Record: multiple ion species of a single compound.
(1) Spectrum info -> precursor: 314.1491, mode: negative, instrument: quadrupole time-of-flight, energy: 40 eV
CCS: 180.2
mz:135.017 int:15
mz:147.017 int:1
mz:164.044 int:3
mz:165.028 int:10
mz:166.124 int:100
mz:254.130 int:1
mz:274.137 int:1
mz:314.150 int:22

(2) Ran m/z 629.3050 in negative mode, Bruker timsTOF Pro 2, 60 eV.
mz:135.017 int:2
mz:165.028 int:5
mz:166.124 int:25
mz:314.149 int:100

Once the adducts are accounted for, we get 315.1564 from 314.1491 as [M-H]-; 315.1561 from 629.3050 as [2M-H]-.
- So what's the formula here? C15H20F3N3O
- Formula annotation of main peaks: from the [2M-H]- precursor, 314.149 C15H19F3N3O-, 166.124 C10H16NO-
- Please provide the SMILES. O=C(NCc1ncc(C(F)(F)F)[nH]1)C1CC1C1CCCCC1
